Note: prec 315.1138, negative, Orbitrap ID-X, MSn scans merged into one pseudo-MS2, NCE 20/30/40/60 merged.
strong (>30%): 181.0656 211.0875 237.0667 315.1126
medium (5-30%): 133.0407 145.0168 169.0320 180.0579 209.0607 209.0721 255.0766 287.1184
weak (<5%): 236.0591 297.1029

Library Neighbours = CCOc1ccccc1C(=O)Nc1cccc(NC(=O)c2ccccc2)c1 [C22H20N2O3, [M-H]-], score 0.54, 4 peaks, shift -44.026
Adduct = [M-H]-
Formula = C20H16N2O2
Precursor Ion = C20H15N2O2-
Fragments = 237.0667 C14H9N2O2-; 211.0875 C13H11N2O-; 181.0656 C13H9O-
Neutral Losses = C6H6 (benzene) to 237.0667, C7H4O (a benzoyl unit) to 211.0875
Smiles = O=C(NCc1cccnc1)c1ccccc1C(=O)c1ccccc1
